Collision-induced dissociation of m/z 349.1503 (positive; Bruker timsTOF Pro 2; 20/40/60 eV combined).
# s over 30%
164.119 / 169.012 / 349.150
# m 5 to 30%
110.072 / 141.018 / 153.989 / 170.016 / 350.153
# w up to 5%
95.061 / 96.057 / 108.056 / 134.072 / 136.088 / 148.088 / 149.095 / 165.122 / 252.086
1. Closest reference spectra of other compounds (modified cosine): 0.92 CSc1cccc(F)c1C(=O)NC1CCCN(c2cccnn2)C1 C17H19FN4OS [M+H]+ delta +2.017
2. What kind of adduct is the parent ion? [M+H]+
3. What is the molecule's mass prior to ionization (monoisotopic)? 348.1420
4. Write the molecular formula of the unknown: C17H21FN4OS
5. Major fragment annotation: 169.012 C8H6FOS+; 141.018 C7H6FS+; 108.056 C5H6N3+
6. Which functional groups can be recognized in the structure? amide; thioether; benzene ring; piperidine; pyrazole; aryl fluoride
7. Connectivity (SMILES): CSc1cccc(F)c1C(=O)NC1CCCN(c2ccnn2C)C1
